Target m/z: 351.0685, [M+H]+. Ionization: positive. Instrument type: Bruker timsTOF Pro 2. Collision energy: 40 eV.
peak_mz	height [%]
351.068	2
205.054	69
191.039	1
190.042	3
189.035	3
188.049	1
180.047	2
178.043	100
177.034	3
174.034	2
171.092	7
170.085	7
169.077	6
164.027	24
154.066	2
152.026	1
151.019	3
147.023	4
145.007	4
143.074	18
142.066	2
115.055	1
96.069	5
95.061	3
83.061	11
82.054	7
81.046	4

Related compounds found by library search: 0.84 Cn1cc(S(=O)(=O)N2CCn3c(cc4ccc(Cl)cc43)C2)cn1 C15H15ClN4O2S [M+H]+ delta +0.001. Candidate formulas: C11H16FN4O4PS (-0.5 ppm), C15H15ClN4O2S (+2.3 ppm), C19H12FN2O2P (-2.3 ppm), C9H16F2N2O8S (+4.8 ppm), C14H16F2O6S (-6.7 ppm); 133 CHNOPSFCl formulas within 10 ppm. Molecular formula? C15H15ClN4O2S. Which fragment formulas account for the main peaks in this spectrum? 171.092 C11H11N2+, 145.007 C4H5N2O2S+, 143.074 C10H9N+, 83.061 C4H7N2+, 82.054 C4H6N2+. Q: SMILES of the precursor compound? O=S(=O)(c1cn(C)cn1)N1CCn2c(cc3ccc(Cl)cc32)C1.
